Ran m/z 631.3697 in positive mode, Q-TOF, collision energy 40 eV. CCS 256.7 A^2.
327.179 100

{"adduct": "[2M+Na]+", "formula": "C16H24N4O2", "fragments": "327.179 C16H24N4NaO2+"}
